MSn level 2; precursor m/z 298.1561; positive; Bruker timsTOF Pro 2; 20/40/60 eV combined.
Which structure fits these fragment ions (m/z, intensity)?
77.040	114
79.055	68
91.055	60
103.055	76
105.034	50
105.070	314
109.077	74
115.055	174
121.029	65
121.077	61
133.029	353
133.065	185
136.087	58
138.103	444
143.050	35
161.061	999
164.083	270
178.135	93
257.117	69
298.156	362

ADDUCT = [M+H]+
NEUTRAL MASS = 297.1477
PRECURSOR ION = C17H20N3O2+
FRAGMENTS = 164.083 C8H10N3O+; 161.061 C10H9O2+; 138.103 C7H12N3+; 133.065 C9H9O+; 133.029 C8H5O2+; 115.055 C9H7+; 105.070 C8H9+; 77.040 C6H5+
FORMULA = C17H19N3O2
GROUPS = amide, benzene ring, pyrrolidine, imidazole
SMILES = C=CCOc1ccccc1C(=O)N1CCC(c2ncc[nH]2)C1
